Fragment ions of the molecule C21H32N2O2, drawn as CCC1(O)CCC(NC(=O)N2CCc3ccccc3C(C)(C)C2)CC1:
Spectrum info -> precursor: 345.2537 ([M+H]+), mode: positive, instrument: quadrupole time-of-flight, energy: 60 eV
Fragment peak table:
m/z:
67.055 77.040 79.055 91.055 103.055 105.070 115.055 117.070 129.071 131.086 146.097 160.114
rel_int:
7 6 6 19 6 43 33 100 12 11 14 5
CCS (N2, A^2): 187.6
